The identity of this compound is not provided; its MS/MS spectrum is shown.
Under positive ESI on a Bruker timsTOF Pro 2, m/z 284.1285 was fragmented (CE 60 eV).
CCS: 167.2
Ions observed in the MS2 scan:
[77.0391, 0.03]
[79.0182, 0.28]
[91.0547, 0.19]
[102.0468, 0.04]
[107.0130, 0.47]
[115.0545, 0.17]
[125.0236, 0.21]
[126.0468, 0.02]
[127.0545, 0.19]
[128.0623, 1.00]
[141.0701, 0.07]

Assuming [M+H]+, subtracting the adduct gives 284.1285 - 1.0073 = 283.1212 Da for the neutral.
Even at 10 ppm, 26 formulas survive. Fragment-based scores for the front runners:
C17H17NO3 +1.3 ppm, 100%
C14H18FNO4 -2.7 ppm, 90%
C11H18N5O2P +5.0 ppm, 92%
C10H14FN7O2 +6.8 ppm, 92%
Looks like C17H17NO3 is the answer: fragments fit, +1.3 ppm, RDBE 10.
Explained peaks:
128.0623 C10H8+, loss of C7H10NO3
127.0545 C10H7+, loss of C7H11NO3
125.0236 C6H5O3+, loss of C11H13N
107.0130 C6H3O2+, loss of C11H15NO
79.0182 C5H3O+, loss of C12H15NO2
Result: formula C17H17NO3, SMILES O=C(O)c1coc(CN2CC3CC2(c2ccccc2)C3)c1
